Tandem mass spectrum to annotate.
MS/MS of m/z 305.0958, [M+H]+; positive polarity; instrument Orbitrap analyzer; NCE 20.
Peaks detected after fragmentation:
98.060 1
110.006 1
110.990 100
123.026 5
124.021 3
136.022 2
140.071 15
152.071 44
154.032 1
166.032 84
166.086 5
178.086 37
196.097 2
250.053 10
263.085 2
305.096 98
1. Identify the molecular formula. C15H16N2O3S
2. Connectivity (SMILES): Cc1cc(OC2CN(C(=O)c3cccs3)C2)cc(=O)n1C
